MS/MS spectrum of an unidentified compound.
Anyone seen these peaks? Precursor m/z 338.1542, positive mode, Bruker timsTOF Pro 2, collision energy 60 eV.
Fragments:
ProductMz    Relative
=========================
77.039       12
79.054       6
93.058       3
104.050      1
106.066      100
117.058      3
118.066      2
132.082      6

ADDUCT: [M+H]+
NEUTRAL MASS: 337.1460
PRECURSOR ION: C16H24N3O3S+
FRAGMENTS: 132.082 C9H10N+, 106.066 C7H8N+, 77.039 C6H5+
DIAGNOSTIC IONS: 77.039 = phenyl
FORMULA: C16H23N3O3S
RDBE: 7
GROUPS: alcohol; aniline nitrogen; sulfonamide; benzene ring; imidazole
SMILES: CCC(O)CN(c1ccccc1)S(=O)(=O)c1c[nH]c(C(C)C)n1
NAME: N-(2-hydroxybutyl)-N-phenyl-2-(propan-2-yl)-1H-imidazole-4-sulfonamide
